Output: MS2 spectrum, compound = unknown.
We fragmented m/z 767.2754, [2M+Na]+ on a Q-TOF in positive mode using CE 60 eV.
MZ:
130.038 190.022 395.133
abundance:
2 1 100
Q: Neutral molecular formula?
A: C18H20N4O5
Q: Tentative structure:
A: COc1cc(C(=O)O)ccc1OCC(=O)N1CCN(c2ncccn2)CC1
